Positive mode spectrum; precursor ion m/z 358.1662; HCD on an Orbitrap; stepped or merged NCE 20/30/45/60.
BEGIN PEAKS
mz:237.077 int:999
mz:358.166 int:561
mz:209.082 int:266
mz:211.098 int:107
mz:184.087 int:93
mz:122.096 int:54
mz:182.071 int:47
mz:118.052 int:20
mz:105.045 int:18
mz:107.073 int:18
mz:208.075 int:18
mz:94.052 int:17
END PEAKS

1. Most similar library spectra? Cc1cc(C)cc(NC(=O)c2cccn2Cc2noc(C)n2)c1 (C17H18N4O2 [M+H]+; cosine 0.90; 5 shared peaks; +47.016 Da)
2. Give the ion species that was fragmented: [M+H]+
3. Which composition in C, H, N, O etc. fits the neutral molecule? C21H19N5O
4. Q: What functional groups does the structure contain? urea, benzene ring, pyridine, imidazole
5. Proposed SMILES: N(C(=O)Nc1ccc(C)c(C)c1)c1c(-c2ccncc2)nc2ccccn12
6. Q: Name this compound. 1-(3,4-DIMETHYLPHENYL)-3-[2-(PYRIDIN-4-YL)IMIDAZO[1,2-A]PYRIDIN-3-YL]UREA
